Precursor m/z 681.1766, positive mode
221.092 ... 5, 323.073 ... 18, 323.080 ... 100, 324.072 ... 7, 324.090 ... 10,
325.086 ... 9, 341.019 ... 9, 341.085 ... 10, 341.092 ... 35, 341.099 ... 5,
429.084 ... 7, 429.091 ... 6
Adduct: [2M+H]+
Neutral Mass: 340.0841
Formula: C13H16N4O5S
Smiles: CCOc1ccc(S(=O)(=O)NCc2cnnn2C)cc1C(=O)O
Instrument: Bruker timsTOF Pro 2
Collision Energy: 40 eV
Ccs: 239.4
